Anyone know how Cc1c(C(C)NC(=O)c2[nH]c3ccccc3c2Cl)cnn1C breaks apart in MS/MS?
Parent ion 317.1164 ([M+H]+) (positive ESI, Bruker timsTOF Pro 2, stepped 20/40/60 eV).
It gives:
major (over 30%) | 123.093 [C7H11N2+]; 317.117 [C16H18ClN4O+]
moderate (5 to 30%) | 178.007 [C9H5ClNO+]; 150.012 [C8H5ClN+]; 123.001; 97.078 [C5H9N2+]
minor (up to 5%) | 82.067; 221.049 [C11H10ClN2O+]; 140.119 [C7H14N3+]
